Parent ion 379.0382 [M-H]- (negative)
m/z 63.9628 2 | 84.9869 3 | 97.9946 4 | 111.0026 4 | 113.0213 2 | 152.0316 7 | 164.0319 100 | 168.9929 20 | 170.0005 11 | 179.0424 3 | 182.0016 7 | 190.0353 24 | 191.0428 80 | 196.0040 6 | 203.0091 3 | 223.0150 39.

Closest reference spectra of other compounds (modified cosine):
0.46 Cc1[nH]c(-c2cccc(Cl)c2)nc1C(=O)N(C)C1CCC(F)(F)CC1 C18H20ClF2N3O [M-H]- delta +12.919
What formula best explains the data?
C17H14F2N2O2S2
What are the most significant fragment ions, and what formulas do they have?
223.0150 C10H5F2N2S-; 111.0026 C4H3N2S-; 97.9946 C3H2N2S-
What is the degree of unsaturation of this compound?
11
Can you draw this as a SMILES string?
O=S(=O)(Cc1ccccc1)Nc1ncc(Cc2ccc(F)c(F)c2)s1
Instrument:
Bruker timsTOF Pro 2
Which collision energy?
60 eV
Collision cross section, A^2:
183.7
